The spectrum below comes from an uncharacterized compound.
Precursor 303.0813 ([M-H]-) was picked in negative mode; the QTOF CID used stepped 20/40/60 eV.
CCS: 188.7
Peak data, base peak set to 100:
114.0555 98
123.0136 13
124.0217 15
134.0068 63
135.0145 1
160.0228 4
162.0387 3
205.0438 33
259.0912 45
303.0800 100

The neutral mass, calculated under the [M-H]- assumption, is 303.0813 + 1.0073 = 304.0886 Da.
Of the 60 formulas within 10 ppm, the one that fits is C15H16N2O3S (+1.4 ppm, RDBE 9).
Observed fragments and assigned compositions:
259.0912 C14H15N2OS-, loss of carbon dioxide (CO2)
205.0438 C10H9N2OS-, loss of C5H6O2
160.0228 C9H6NS-, loss of C6H9NO3
134.0068 C7H4NS-, loss of C8H11NO3
114.0555 C5H8NO2-, loss of C10H7NOS
Assigned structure O=C(O)C1CCN(C(=O)CCc2nc3ccccc3s2)C1; molecular formula C15H16N2O3S.
